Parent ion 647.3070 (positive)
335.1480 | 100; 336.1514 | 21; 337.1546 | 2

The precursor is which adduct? [2M+Na]+
Suggest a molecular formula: C17H20N4O2
Peak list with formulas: 335.1480 C17H20N4NaO2+
MS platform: Bruker timsTOF Pro 2
CE: stepped 20/40/60 eV
CCS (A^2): 249.1
